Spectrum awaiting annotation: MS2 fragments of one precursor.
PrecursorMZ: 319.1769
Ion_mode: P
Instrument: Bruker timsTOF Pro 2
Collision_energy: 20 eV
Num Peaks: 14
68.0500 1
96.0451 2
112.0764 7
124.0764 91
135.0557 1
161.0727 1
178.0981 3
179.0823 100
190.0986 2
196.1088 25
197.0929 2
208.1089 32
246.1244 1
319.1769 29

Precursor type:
[M+H]+
State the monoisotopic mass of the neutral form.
318.1692
Main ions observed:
208.1089 C10H14N3O2+, 196.1088 C9H14N3O2+, 179.0823 C9H11N2O2+, 178.0981 C9H12N3O+, 124.0764 C7H10NO+, 112.0764 C6H10NO+
Neutral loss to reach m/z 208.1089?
C6H9NO
Formula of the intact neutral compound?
C16H22N4O3
Suggested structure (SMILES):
c12c(C(=O)NCc3c(C)noc3CC)n[nH]c1C(C)OC(C)C2
